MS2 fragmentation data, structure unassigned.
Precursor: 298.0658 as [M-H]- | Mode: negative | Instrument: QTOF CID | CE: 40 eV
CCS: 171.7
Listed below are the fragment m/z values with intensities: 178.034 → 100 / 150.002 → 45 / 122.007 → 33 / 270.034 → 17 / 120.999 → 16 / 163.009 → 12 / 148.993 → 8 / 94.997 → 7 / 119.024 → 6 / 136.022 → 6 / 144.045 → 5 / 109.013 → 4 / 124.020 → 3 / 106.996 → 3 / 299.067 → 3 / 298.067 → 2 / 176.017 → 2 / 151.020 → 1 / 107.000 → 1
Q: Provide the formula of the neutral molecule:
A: C15H13N3O2S
Q: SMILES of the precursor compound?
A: O=C1CCSc2ccc(C(=O)Nc3cccnc3)cc2N1
